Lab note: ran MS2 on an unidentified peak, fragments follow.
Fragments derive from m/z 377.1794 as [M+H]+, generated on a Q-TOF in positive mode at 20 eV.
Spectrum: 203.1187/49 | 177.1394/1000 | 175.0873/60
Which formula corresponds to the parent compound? C19H22F2N4O2
Please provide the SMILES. O=C(Nc1cccnc1OCC(F)F)N1CCCN(c2ccccc2)CC1
